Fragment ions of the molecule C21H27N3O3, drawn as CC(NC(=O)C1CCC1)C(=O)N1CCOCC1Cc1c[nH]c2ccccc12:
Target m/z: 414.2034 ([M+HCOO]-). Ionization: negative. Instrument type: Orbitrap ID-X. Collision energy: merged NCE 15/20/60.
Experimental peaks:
- +++ >30%: 368.198 [C21H26N3O3-]
- ++ 5-30%: 44.998,88.040 [C3H6NO2-],113.072 [C5H9N2O-],116.050 [C8H6N-],124.040 [C6H6NO2-],170.082 [C8H12NO3-]
- + <5%: 98.061 [C5H8NO-],131.082 [C5H11N2O2-],152.071 [C8H10NO2-],154.066 [C11H8N-],195.114 [C10H15N2O2-],213.124 [C10H17N2O3-],215.119 [C13H15N2O-]
